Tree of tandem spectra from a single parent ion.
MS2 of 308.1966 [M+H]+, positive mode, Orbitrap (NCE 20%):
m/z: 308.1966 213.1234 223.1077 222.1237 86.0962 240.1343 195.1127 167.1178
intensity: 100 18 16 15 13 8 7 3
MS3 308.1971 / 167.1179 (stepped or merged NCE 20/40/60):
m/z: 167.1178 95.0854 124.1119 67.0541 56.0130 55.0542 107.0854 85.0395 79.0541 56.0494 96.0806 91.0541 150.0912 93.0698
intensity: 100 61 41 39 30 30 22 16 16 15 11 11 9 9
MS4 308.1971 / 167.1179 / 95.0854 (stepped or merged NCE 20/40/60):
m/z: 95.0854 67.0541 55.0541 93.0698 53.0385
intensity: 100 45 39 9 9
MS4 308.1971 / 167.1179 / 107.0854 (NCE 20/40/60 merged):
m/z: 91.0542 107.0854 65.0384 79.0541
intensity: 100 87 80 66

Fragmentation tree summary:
C16H26N3O3+, minus C7H11NO2 gives C9H15N2O+, minus C2H4N2O gives C7H11+
C16H26N3O3+, minus C7H11NO2 gives C9H15N2O+, minus CH4N2O gives C8H11+
{"formula": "C16H25N3O3", "smiles": "CC1CCCCC12NC(=O)N(CC(=O)NC1CCCC1)C2=O", "name": "N-cyclopentyl-2-(6-methyl-2,4-dioxo-1,3-diazaspiro(4.5)decan-3-yl)acetamide"}
